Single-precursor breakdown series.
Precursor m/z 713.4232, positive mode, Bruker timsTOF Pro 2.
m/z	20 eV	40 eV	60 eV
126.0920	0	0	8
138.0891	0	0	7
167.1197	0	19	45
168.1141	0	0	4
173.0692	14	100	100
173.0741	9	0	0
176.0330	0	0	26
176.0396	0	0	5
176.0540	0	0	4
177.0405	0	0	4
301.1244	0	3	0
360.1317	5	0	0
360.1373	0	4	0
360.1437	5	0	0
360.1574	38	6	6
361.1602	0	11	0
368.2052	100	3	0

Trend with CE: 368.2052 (C18H27N5NaO2+) dominant early, 173.0692 (C8H10N2NaO+) dominant late.
1. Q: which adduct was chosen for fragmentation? [2M+Na]+
2. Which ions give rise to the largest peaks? 368.2052 C18H27N5NaO2+, 173.0692 C8H10N2NaO+, 167.1197 C9H15N2O+
3. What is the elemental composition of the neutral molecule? C18H27N5O2
4. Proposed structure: CCn1cc(C2OCCCC2NCc2ccc(C(=O)N(C)C)[nH]2)cn1
